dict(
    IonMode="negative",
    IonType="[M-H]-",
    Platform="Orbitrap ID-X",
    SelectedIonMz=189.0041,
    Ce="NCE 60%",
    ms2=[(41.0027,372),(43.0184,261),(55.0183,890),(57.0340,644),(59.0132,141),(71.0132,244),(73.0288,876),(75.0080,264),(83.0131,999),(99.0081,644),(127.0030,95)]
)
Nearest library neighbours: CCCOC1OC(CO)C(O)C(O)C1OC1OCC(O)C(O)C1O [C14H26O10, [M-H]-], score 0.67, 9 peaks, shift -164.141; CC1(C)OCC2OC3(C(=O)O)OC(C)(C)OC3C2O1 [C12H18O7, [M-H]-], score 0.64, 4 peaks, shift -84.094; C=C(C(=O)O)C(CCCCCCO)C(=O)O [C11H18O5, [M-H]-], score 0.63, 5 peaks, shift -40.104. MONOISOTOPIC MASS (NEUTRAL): 190.0114. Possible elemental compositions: C6H6O7 (+0.1 ppm), C4H8F2O4S (+1.3 ppm), C7H10O2S2 (-4.4 ppm); 4 CHNOPSFCl formulas within 5 ppm. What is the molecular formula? C6H6O7. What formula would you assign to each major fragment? 57.0340 C3H5O-, 55.0183 C3H3O-, 41.0027 C2HO-. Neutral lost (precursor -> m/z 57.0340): C3O6. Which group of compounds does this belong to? Organic acids and derivatives > Carboxylic acids and derivatives. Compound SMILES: O=C1CC(O)(C(=O)O)C(C(=O)O)O1. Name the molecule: Garcinia lactone.
